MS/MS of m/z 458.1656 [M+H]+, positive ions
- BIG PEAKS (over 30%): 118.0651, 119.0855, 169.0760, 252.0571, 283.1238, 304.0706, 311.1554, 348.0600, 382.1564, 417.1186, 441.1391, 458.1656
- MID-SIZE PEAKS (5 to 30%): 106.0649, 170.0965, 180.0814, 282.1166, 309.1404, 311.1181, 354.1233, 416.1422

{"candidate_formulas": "C22H24FN5O3S (-0.1 ppm), C23H28N3O3PS (-1.3 ppm), C25H23N5O2S (+2.4 ppm), C16H27Cl2F2N7O2 (+2.6 ppm), C12H25ClF5N9S (+4.6 ppm); 112 CHNOPSFCl formulas within 5 ppm", "formula": "C25H23N5O2S", "neutral_losses": "H3N (ammonia) to 441.1391", "smiles": "Cn1cc(C2=C(c3cn(CCCSC(=N)N)c4ccccc34)C(=O)NC2=O)c2ccccc21", "name": "bisindolylmaleimide IX", "instrument": "Orbitrap ID-X", "collision_energy": "stepped or merged NCE 20/30/60"}
